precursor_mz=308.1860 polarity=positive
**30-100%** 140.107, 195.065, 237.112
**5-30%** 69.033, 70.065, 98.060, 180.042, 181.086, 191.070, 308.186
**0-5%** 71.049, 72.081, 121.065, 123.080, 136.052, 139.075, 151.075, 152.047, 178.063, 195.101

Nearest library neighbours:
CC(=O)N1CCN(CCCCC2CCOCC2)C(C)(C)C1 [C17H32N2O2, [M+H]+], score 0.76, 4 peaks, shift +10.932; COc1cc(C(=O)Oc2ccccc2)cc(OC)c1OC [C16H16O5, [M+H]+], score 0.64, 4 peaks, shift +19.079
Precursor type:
[M+H]+
MolecularFormula:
C17H25NO4
Indicative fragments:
70.065 = pyrrolinium (proline/pyrrolidine immonium)
Inferred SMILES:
COc1cc(OC)c(C(=O)CCCN2CCCC2)c(OC)c1
Common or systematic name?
Buflomedil
Instrument:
Orbitrap ID-X
Collision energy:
stepped or merged NCE 20/30/60
